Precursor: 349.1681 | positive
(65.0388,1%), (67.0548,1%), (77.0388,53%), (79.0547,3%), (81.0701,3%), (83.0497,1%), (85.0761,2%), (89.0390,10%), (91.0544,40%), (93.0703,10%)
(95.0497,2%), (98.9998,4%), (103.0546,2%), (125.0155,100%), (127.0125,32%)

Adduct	[M+H]+
Formula	C19H25ClN2O2
Precursor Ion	C19H26ClN2O2+
Fragments	125.0155 C7H6Cl+, 93.0703 C7H9+, 91.0544 C7H7+, 89.0390 C7H5+, 79.0547 C6H7+, 77.0388 C6H5+
Groups	amide; tertiary amine; benzene ring; piperazine; aryl chloride
Smiles	c1cc(CN2CCN(C(=O)C3CC34CCOCC4)CC2)ccc1Cl
Instrument	Bruker timsTOF Pro 2
Collision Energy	60 eV
Ccs	183.2
